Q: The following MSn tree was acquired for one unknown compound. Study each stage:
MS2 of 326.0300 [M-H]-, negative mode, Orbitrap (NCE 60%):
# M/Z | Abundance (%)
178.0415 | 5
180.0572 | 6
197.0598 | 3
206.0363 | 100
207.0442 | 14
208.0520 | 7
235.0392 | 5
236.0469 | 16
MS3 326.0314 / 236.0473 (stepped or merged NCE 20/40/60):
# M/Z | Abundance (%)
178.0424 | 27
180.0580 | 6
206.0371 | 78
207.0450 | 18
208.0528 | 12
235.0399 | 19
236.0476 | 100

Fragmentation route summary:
C16H8NO7-, minus CNO4 gives C15H8O3-
Question: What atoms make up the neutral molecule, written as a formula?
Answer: C16H9NO7
Question: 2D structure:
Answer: O=C(O)c1cc2c(c3c1c([N+](=O)[O-])cc1ccc(O)cc13)OCO2
Question: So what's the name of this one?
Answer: Aristolochic acid C
